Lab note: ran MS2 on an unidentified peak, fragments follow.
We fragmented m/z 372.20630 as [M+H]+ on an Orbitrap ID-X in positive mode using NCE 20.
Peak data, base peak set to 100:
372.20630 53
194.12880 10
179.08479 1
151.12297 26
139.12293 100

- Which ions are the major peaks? 194.12880 C10H16N3O+; 151.12297 C9H15N2+; 139.12293 C8H15N2+
- Identify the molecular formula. C16H29N5O3S
- Annotation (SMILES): CCc1nn(C)c(CC)c1CNC(=O)N1CCC(CS(N)(=O)=O)CC1
